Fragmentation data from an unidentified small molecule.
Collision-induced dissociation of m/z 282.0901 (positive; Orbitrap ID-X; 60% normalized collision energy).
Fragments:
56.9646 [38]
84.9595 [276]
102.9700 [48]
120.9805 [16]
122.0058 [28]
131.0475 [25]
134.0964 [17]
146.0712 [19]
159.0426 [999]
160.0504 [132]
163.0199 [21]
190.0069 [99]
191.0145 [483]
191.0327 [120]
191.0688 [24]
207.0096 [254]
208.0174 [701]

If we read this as [M+H]+, the neutral should be 282.0901 - 1.0073 = 281.0828 Da.
Formula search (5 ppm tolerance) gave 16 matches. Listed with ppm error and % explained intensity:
C7H16ClN7OS +0.9 ppm, 82%
C12H15N3O3S -2.1 ppm, 89%
C7H15F4N3O2S +2.5 ppm, 85%
For C12H15N3O3S, m/z 146.0712 corresponds to C8H8N3+; C7H15F4N3O2S offers no such fragment.
Top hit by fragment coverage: C12H15N3O3S [-2.1 ppm, RDBE 7]
Assign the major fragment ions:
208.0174 C8H6N3O2S+, loss of C4H10O
207.0096 C8H5N3O2S+, loss of C4H11O
191.0145 C8H5N3OS+, loss of C4H11O2
160.0504 C8H6N3O+, loss of C4H10O2S
159.0426 C8H5N3O+, loss of C4H11O2S
Proposed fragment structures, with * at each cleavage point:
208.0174 *C(=O)Nc1nc2ccc([S+](*)[O-])cc2[nH]1
207.0096 *C(=O)Nc1nc2ccc([S+](*)[O-])cc2[nH]1
191.0145 *C[S+]([O-])c1ccc2nc(N*)[nH]c2c1
160.0504 *C(=O)Nc1nc2ccc(*)cc2[nH]1
This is Ricobendazole (C12H15N3O3S): CCC[S+]([O-])c1ccc2nc(NC(=O)OC)[nH]c2c1
Which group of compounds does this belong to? Organoheterocyclic compounds / Benzimidazoles
